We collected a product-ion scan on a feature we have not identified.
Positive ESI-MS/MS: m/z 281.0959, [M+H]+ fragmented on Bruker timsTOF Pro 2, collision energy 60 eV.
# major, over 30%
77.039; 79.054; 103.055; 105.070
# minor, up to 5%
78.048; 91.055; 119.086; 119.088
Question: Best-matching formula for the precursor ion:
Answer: C13H17N2O3S+
Question: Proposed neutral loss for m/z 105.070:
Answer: C5H8N2O3S
Question: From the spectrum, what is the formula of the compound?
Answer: C13H16N2O3S
Question: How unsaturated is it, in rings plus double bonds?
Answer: 7
Question: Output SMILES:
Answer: CCc1nnc(CS(=O)(=O)Cc2ccccc2C)o1
